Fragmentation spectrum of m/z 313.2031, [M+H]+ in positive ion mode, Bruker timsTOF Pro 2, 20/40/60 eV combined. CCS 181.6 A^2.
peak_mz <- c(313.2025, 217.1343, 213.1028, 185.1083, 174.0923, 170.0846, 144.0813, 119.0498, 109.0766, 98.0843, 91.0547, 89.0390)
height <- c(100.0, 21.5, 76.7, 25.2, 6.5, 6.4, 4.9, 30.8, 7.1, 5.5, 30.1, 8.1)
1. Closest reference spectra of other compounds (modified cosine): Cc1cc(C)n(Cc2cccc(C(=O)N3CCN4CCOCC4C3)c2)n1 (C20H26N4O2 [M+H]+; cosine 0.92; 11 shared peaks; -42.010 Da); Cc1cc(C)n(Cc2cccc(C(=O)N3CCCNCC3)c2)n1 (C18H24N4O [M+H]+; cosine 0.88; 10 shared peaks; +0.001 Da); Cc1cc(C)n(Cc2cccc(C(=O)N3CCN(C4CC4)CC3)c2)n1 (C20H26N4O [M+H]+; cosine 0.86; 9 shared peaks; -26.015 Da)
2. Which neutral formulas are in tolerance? C18H24N4O (+2.6 ppm), C8H25FN10S (-3.3 ppm), C13H24F4N4 (+6.8 ppm); 19 CHNOPSFCl formulas within 10 ppm
3. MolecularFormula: C18H24N4O
4. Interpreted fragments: 217.1343 C13H17N2O+; 213.1028 C13H13N2O+; 185.1083 C12H13N2+; 119.0498 C8H7O+; 91.0547 C7H7+
5. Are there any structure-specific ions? 91.0547 = benzyl/tropylium
6. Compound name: 1-{3-[(3,5-dimethyl-1H-pyrazol-1-yl)methyl]benzoyl}-3-methylpiperazine
7. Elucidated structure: Cc1cc(C)n(Cc2cccc(C(=O)N3CCNC(C)C3)c2)n1
